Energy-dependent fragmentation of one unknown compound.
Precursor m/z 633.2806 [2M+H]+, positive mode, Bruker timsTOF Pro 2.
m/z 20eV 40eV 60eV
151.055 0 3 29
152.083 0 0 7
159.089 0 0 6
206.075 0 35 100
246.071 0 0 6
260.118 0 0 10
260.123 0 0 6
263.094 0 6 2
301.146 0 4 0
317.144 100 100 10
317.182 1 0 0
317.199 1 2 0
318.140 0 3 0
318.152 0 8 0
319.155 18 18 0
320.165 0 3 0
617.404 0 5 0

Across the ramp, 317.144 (C16H21N4OS+) is the base peak at the low end and 206.075 (C10H12N3S+) at the high end.
- From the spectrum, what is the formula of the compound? C16H20N4OS
- Structure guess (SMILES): Cc1ccc(Cc2nnc(NC(=O)CNCC3CC3)s2)cc1
